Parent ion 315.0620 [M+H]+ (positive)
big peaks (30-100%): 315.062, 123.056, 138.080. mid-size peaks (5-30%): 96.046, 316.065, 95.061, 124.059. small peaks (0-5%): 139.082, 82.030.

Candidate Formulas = C8H7F5N6O2 (-1.1 ppm), C18H9F3O2 (-2.4 ppm), C13H12F2N2O3S (+3.4 ppm), C17H15O2PS (+5.4 ppm); 84 CHNOPSFCl formulas within 10 ppm
Formula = C13H12F2N2O3S
Smiles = COc1ccc(NS(=O)(=O)c2cccc(F)c2F)c(C)n1
Instrument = Bruker timsTOF Pro 2
Collision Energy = stepped 20/40/60 eV
